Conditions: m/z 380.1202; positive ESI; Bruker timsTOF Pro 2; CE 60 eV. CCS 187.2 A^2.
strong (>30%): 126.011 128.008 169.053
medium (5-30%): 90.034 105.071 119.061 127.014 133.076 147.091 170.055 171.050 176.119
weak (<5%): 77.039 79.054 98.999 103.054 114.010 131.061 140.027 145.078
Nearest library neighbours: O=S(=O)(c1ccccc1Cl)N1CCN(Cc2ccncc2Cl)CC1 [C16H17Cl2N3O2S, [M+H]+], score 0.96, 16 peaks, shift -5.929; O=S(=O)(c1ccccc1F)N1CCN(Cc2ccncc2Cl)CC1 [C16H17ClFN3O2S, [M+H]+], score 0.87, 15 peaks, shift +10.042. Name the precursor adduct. [M+H]+. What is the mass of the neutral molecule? 379.1121. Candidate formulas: C18H22ClN3O2S (+2.1 ppm), C10H27Cl2N7S2 (-4.5 ppm), C19H20F2NO3P (-5.2 ppm), C15H22FNO7S (+7.4 ppm), C10H15F2N9O5 (-9.2 ppm); 124 CHNOPSFCl formulas within 10 ppm. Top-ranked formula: C18H22ClN3O2S. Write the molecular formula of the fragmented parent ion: C18H23ClN3O2S+. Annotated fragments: 176.119 C10H14N3+, 169.053 C8H10ClN2+, 133.076 C8H9N2+, 126.011 C6H5ClN+, 90.034 C6H4N+. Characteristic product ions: 77.039 = phenyl. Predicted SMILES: c1cc(C)cc(C)c1S(=O)(=O)N1CCN(Cc2ccncc2Cl)CC1.
